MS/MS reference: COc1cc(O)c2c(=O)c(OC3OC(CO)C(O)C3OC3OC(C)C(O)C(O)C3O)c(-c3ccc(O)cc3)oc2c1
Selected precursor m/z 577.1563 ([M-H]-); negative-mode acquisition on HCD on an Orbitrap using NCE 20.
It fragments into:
ProductMz | 577.155 | 298.046 | 193.014 | 299.054 | 165.019 | 413.085
I | 1.000 | 0.799 | 0.161 | 0.143 | 0.030 | 0.029
